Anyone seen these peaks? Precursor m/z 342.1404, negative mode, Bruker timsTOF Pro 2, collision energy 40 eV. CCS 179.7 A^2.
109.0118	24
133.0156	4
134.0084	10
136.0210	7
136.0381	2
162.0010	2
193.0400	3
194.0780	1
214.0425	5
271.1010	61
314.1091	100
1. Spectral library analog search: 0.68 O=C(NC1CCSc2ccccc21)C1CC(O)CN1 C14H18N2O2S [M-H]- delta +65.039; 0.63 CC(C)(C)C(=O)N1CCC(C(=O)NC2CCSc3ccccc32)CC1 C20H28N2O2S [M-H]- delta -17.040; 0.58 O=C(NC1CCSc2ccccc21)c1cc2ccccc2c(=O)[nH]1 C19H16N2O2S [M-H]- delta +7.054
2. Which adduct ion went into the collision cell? [M-H]-
3. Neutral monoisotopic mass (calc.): 343.1467
4. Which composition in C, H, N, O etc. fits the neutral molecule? C17H21N5OS
5. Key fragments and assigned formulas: 314.1091 C15H16N5OS-, 136.0210 C7H6NS-, 134.0084 C7H4NS-, 133.0156 C5HN4O-, 109.0118 C6H5S-
6. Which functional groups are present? urea; thioether; benzene ring
7. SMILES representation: CN(Cc1nnc2n1CCC2)C(=O)NC1CCSc2ccccc21
